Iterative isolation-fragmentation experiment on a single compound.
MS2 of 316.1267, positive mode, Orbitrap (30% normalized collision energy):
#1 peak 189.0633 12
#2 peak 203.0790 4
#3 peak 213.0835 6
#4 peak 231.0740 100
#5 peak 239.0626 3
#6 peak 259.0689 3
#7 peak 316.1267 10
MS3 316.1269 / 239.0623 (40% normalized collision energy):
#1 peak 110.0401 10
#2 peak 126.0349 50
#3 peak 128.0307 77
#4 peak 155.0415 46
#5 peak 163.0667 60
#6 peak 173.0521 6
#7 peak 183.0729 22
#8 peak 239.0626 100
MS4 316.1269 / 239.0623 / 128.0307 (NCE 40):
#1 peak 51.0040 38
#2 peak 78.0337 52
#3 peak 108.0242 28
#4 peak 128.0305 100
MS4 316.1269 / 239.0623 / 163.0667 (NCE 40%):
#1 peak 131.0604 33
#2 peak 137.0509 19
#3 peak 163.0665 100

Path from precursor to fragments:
C14H17F3N3O2+, minus C3H8FN gives C11H9F2N2O2+, minus C5H5NO2 gives C6H4F2N+
C14H17F3N3O2+, minus C3H8FN gives C11H9F2N2O2+, minus C2HFO2 gives C9H8FN2+
{"adduct": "[M+H]+", "formula": "C14H16F3N3O2", "smiles": "FC(F)(F)c1cccnc1N1CCOC(C(=O)NC2CC2)C1", "name": "N-cyclopropyl-4-[3-(trifluoromethyl)pyridin-2-yl]morpholine-2-carboxamide"}
